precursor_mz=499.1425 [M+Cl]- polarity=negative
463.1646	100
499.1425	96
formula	C24H25ClN6O2
fragments	463.1646 C24H24ClN6O2-
smiles	C=CC(=O)Nc1cccc(Oc2nc(Nc3ccc(N4CCN(C)CC4)cc3)ncc2Cl)c1
instrument	Orbitrap ID-X
collision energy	merged NCE 15/20/60
